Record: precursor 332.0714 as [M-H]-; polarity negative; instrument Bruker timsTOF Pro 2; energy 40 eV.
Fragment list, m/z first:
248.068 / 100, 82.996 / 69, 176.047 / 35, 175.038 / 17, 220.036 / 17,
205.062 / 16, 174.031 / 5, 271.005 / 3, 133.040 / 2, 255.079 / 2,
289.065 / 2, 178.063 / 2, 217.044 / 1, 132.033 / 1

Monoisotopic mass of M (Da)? 333.0783. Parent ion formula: C15H14N3O4S-. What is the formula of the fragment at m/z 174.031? C8H4N3O2-. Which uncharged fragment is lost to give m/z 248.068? C4H4S. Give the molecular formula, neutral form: C15H15N3O4S. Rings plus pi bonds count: 10. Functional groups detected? ester, aniline nitrogen, thiophene, pyrimidine. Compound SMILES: CCOC(=O)C1=C(C)Nc2[nH]c(=O)[nH]c(=O)c2C1c1cccs1.
